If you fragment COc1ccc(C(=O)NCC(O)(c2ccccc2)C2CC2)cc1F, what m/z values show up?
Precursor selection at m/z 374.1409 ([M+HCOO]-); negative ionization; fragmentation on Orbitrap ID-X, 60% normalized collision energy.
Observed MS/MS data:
# S (> 30 %)
44.9980 125.0409 [C7H6FO-] 95.0302 [C6H4F-]
# M (5–30 %)
123.0453 111.0253 [C6H4FO-] 166.0312 [C8H5FNO2-] 110.0174 [C6H3FO-] 250.0891 [C13H13FNO3-] 124.0405 [C6H6NO2-] 138.0124 [C7H3FO2-] 126.0124 41.9983 [CNO-] 105.0346 [C7H5O-]
# W (≤ 5 %)
235.0656 [C12H10FNO3-] 169.0309 182.0625 [C9H9FNO2-] 167.0390 [C8H6FNO2-] 108.0218 [C6H4O2-] 168.0469 [C8H7FNO2-] 81.0345 [C5H5O-]
